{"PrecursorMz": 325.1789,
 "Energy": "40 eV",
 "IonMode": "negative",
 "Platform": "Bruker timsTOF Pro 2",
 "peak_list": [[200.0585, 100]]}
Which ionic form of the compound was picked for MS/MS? [M-H]-
Empirical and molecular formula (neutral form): C17H22N6O
Calc. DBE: 10
Proposed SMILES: O=C(NCc1nnc(-c2ccncc2)[nH]1)N1CC2(CCCCC2)C1
